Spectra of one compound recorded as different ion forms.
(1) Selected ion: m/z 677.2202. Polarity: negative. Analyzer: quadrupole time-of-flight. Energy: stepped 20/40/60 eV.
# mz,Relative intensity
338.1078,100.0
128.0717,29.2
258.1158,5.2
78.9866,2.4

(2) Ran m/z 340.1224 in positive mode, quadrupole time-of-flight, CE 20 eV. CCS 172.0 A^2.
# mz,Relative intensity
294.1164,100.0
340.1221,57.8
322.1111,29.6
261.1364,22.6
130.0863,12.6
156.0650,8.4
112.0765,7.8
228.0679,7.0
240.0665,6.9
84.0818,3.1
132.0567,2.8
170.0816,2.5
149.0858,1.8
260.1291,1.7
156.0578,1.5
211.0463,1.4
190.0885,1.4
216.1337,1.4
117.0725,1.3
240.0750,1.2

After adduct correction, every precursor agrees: 339.1137 from 677.2202 as [2M-H]-; 339.1151 from 340.1224 as [M+H]+.
FORMULA	C16H21NO5S
FRAGMENTS	from the [2M-H]- precursor, 338.1078 C16H20NO5S-, 128.0717 C6H10NO2-
SMILES	CS(=O)(=O)C(Cc1ccccc1)C(=O)N1CCC(C(=O)O)CC1
NAME	1-(2-methanesulfonyl-3-phenylpropanoyl)piperidine-4-carboxylic acid
